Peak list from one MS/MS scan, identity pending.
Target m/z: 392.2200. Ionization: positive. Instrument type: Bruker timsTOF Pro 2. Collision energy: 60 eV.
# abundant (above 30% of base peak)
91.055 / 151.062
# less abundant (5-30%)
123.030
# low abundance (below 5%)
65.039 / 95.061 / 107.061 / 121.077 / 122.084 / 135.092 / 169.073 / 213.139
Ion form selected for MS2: [M+H]+
Precursor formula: C21H26N7O+
Loss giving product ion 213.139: C7H9N5O
Assigned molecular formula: C21H25N7O
Annotation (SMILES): C1(C)(C)CN(C(=O)c2nc3n(n2)CCCN3)C1c1nccn1Cc1ccccc1
